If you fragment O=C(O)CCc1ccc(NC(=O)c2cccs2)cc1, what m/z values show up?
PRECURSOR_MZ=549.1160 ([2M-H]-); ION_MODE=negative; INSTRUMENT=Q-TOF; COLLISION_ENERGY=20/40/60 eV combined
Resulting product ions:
Large, over 30%	274.0541
Medium, 5 to 30%	190.0510
Small, up to 5%	82.9955
